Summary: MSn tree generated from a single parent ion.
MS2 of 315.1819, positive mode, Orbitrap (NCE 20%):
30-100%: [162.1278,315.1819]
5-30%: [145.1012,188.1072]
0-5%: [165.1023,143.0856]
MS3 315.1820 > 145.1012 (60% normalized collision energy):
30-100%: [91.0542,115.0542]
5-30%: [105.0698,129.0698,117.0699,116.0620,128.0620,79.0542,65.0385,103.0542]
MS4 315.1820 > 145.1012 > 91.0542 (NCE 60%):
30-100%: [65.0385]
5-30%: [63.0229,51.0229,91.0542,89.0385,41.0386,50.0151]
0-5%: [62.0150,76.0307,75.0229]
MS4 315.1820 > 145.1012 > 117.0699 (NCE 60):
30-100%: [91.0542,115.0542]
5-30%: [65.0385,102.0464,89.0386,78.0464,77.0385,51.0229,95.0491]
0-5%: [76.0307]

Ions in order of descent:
C17H23N4O2+ -(C6H10N4O2)-> C11H13+ -(C4H6)-> C7H7+
C17H23N4O2+ -(C6H10N4O2)-> C11H13+ -(C2H4)-> C9H9+
adduct	[M+H]+
formula	C17H22N4O2
smiles	COc1nn(C)cc1NC(=O)N1CCC(Cc2ccccc2)C1
